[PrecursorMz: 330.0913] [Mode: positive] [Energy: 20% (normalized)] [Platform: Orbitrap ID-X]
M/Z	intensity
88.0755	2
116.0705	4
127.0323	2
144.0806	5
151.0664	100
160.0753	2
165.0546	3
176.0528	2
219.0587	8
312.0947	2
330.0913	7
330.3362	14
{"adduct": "[M+H]+", "formula": "C13H16FN3O4S", "groups": "amide; aniline nitrogen; sulfonamide; benzene ring; morpholine; aryl fluoride", "smiles": "CN1c2ccc(F)cc2N(CC(=O)N2CCOCC2)S1(=O)=O"}
